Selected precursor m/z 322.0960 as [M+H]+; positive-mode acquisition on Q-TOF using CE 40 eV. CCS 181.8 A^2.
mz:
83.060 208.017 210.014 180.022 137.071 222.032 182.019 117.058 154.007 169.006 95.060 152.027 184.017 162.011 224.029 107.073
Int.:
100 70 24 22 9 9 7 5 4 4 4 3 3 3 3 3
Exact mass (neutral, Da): 321.0880. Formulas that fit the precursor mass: C15H16ClN3O3 (+2.2 ppm), C8H18F2N3O6P (-4.4 ppm), C9H17ClN7O2P (+5.4 ppm), C15H19Cl2F2N (+7.7 ppm); 68 CHNOPSFCl formulas within 10 ppm. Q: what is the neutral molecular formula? C15H16ClN3O3. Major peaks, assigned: 208.017 C10H7ClNO2+, 180.022 C9H7ClNO+, 83.060 C4H7N2+. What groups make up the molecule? ester, amide, methoxy, benzene ring, pyrazole, aryl chloride. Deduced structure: COC(=O)c1cc(Cl)cc(NC(=O)CCn2cc(C)cn2)c1.
